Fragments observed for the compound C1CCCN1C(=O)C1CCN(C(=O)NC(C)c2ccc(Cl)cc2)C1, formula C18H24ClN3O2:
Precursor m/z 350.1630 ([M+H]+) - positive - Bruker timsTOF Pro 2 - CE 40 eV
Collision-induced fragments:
+++ (> 30 %) at m/z 195.1132 [C10H15N2O2+]	139.0313 [C8H8Cl+]	98.0601 [C5H8NO+].
++ (5–30 %) at m/z 169.1336 [C9H17N2O+]	140.1071 [C8H14NO+]	103.0543 [C8H7+]	84.0804 [C5H10N+].
+ (≤ 5 %) at m/z 77.0381 [C6H5+].
Ion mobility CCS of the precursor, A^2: 180.9
